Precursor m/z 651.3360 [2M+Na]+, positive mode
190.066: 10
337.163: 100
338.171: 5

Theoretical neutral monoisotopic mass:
314.1743
Give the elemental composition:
C17H22N4O2
Precursor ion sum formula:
C34H44N8NaO4+
Instrument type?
Bruker timsTOF Pro 2
Energy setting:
60 eV
CCS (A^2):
244.0
